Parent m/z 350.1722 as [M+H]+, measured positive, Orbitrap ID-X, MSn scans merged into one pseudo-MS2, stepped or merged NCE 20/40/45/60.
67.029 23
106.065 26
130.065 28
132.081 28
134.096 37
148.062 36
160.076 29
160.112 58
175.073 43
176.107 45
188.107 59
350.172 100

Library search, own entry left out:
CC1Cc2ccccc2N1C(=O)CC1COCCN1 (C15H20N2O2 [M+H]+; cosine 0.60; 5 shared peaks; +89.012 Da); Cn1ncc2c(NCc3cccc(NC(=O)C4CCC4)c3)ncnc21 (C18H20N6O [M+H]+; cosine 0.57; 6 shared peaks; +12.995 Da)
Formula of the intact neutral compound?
C18H19N7O
Fragment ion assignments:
188.107 C12H14NO+, 176.107 C11H14NO+, 160.112 C11H14N+
Structural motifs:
amide, benzene ring, pyrimidine
Q: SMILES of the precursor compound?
CCN(C(=O)C1CN(c2cc(-n3cncn3)ncn2)C1)c1ccccc1
